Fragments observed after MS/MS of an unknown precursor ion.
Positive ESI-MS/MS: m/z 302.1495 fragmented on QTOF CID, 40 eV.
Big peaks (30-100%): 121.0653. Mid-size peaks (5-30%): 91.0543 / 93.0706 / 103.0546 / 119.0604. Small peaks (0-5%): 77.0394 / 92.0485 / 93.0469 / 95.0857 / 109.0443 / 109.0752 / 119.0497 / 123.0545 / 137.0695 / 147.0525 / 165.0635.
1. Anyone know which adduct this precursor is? [M+H]+
2. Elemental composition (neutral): C16H19N3O3
3. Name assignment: 3-(oxolan-3-yl)-N-(4,5,6,7-tetrahydro-1-benzofuran-4-yl)-1H-pyrazole-4-carboxamide
4. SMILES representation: O=C(NC1CCCc2occc21)c1c[nH]nc1C1CCOC1
